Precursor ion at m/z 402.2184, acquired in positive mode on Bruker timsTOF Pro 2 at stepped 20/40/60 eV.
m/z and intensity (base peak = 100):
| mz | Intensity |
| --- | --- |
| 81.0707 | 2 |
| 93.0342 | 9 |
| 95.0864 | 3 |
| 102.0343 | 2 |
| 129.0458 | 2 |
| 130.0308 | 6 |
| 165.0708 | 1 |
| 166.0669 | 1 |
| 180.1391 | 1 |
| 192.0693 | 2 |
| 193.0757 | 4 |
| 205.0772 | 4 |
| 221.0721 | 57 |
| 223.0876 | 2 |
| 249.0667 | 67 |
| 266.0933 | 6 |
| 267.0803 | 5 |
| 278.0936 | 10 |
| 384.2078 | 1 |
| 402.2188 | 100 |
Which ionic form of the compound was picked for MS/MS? [M+H]+
Monoisotopic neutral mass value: 401.2103
State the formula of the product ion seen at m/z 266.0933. C15H12N3O2+
Loss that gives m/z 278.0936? C9H16
Give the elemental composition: C25H27N3O2
What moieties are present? amide, benzene ring, pyrrolidine
Structure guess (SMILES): O=C(c1nn(-c2ccccc2)c(=O)c2ccccc12)N1CCCC1CC1CCCC1
